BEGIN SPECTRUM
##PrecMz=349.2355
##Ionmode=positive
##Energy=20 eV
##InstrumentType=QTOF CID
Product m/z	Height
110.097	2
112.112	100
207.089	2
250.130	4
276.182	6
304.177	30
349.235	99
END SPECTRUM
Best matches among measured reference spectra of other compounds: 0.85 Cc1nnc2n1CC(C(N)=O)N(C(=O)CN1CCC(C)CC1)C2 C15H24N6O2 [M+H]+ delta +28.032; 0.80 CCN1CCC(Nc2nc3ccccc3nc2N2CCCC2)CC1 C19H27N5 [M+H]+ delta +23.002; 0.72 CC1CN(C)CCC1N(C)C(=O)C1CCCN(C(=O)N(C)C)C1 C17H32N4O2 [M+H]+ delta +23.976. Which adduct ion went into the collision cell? [M+H]+. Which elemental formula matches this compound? C17H28N6O2. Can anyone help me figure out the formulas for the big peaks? 304.177 C15H22N5O2+, 276.182 C14H22N5O+, 250.130 C11H16N5O2+, 112.112 C7H14N+. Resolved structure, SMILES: Cc1nnc2n1CC(C(=O)N(C)C)N(C(=O)CN1CCC(C)CC1)C2.
